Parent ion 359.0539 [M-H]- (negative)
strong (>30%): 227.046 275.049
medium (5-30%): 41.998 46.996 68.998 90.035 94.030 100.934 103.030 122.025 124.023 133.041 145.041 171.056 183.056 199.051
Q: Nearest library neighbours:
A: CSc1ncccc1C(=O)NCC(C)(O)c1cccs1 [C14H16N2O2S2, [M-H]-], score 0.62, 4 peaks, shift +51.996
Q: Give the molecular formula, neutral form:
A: C17H16N2O3S2
Q: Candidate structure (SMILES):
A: CSc1ncccc1C(=O)NCC(O)(c1ccoc1)c1cccs1
Q: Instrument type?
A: Orbitrap ID-X, MSn scans merged into one pseudo-MS2
Q: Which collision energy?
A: merged NCE 15/20/40/60
